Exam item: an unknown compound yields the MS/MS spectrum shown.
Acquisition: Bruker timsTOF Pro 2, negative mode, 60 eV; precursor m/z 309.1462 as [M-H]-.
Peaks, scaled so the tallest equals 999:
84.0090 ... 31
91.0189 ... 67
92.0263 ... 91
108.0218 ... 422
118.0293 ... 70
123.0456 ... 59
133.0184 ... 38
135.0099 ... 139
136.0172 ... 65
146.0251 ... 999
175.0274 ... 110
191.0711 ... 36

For [M-H]- the neutral molecule weighs 309.1462 + 1.0073 = 310.1535.
10 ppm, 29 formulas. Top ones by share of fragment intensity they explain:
C15H22N2O5 +1.9 ppm, 100%
C16H18N6O -2.4 ppm, 83%
C13H19FN6O2 -6.0 ppm, 90%
C14H23N4O2P -7.7 ppm, 93%
C15H23ClN4O -8.3 ppm, 88%
The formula C15H22N2O5 best accounts for the observed fragments, at +1.9 ppm and RDBE 6.
Main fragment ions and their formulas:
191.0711 C11H11O3-, loss of C4H10N2O2
146.0251 C8H4NO2-, loss of C7H17NO3
123.0456 C7H7O2-, loss of C8H14N2O3
118.0293 C7H4NO-, loss of C8H17NO4
92.0263 C6H4O-, loss of C9H17N2O4
91.0189 C6H3O-, loss of C9H18N2O4
84.0090 C3H2NO2-, loss of C12H19NO3
These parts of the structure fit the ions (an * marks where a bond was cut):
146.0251 *NC(=O)c1ccc(OC)cc1*
123.0456 *Oc1cc(OC)ccc1*
The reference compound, COc1ccc(C(=O)NCC(O)C(N)=O)c(OCC(C)C)c1, has the formula C15H22N2O5.
